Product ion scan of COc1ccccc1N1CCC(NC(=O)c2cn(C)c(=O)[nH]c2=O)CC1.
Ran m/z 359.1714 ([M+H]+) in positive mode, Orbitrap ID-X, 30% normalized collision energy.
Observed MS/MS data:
136.0757 20
152.0454 5
162.0914 5
190.1227 100
208.0718 4
236.1032 19
359.1713 17
